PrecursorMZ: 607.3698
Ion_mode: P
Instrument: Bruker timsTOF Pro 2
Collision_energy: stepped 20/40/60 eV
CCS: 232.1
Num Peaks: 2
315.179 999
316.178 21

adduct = [2M+Na]+
formula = C15H24N4O2
